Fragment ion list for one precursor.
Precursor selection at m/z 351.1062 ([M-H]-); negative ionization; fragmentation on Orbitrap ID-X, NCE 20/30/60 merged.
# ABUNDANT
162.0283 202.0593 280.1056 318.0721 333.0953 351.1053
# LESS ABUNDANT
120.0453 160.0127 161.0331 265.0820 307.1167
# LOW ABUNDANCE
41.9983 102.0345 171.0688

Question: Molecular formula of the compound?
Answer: C16H15F3N4O2
Question: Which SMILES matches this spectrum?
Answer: CC1(C)c2cccc(C(=O)NO)c2CN1c1cnc(C(F)(F)F)cn1
